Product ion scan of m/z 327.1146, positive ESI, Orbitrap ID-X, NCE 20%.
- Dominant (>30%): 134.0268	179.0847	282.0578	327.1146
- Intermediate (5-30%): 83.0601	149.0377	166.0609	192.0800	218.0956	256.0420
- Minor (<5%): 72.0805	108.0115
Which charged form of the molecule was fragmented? [M+H]+
Write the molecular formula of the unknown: C10H22N4O4S2
Enter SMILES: CN(C)S(=O)(=O)N1CCN(S(=O)(=O)N2CCCC2)CC1
